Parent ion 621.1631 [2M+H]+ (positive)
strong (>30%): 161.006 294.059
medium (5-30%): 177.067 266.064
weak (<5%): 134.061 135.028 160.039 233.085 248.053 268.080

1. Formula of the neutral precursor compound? C17H14N2O2S
2. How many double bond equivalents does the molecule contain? 12
3. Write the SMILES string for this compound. Cc1ccc(C(N)=O)cc1NC(=O)c1csc2ccccc12
4. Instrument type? Bruker timsTOF Pro 2
5. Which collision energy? 60 eV
6. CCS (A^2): 238.3
